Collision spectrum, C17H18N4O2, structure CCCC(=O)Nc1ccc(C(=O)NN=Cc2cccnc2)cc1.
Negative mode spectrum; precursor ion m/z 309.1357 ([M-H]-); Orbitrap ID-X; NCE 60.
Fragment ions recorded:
strong (>30%): 41.9980 [CNO-] 92.0499 [C6H6N-] 117.0452 [C7H5N2-] 118.0292 [C7H4NO-] 162.0916 [C10H12NO-]
medium (5-30%): 135.0557 [C7H7N2O-] 160.0760 [C10H10NO-] 161.0838 187.0867 [C11H11N2O-] 208.0632 [C13H8N2O-] 209.0711 [C13H9N2O-] 279.1129
weak (<5%): 69.0339 [C4H5O-] 90.0342 [C6H4N-] 120.0560 [C6H6N3-] 122.0241 169.0763 193.0763 205.0971 [C11H13N2O2-]
